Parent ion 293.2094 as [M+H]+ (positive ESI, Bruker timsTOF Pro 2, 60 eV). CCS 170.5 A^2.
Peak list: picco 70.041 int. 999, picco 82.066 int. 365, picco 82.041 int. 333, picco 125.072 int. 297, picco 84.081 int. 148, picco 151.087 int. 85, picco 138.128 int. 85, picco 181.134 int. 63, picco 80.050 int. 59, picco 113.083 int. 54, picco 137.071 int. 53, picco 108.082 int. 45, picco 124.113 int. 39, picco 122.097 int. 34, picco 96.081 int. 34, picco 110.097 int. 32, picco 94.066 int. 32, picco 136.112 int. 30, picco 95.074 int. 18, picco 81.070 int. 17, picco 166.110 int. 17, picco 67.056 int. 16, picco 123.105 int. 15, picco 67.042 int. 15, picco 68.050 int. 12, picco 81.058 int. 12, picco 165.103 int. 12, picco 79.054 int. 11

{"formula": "C14H24N6O", "name": "3-methyl-1-[1-(2-methylprop-2-en-1-yl)piperidin-4-yl]-3-[(4H-1,2,4-triazol-3-yl)methyl]urea", "smiles": "C=C(C)CN1CCC(NC(=O)N(C)Cc2nnc[nH]2)CC1"}
